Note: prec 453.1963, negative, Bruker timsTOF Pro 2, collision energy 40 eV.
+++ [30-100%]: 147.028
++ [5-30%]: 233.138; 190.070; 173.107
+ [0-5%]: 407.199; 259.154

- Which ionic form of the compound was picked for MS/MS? [M+HCOO]-
- Formulas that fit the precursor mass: C23H28N4OS (-0.7 ppm), C14H28N6O8 (+3.0 ppm), C18H32O10 (-3.6 ppm); 103 CHNOPSFCl formulas within 10 ppm
- Formula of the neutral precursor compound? C23H28N4OS
- Annotate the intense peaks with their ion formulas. 190.070 C11H12NS-; 173.107 C11H13N2-; 147.028 C9H7S-
- Which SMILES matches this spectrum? Cc1c(C(C)NC(=O)NCC2CCN(c3ccncc3)CC2)sc2ccccc12
- Identify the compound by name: 3-[(1R)-1-(3-methyl-1-benzothiophen-2-yl)ethyl]-1-{[1-(pyridin-4-yl)piperidin-4-yl]methyl}urea
